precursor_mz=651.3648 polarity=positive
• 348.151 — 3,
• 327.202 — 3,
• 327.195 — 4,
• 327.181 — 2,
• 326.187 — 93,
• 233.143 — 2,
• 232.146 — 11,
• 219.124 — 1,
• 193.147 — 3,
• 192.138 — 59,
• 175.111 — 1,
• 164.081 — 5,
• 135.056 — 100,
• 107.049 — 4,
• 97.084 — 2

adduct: [2M+H]+
formula: C19H23N3O2
fragments: 326.187 C19H24N3O2+, 232.146 C13H18N3O+, 192.138 C12H18NO+, 164.081 C8H10N3O+, 135.056 C7H7N2O+, 107.049 C7H7O+
smiles: O=C(c1n[nH]c2c1CCC2)N1CCCC(COc2ccccc2)C1
instrument: Bruker timsTOF Pro 2
collision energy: 60 eV
ccs: 247.5
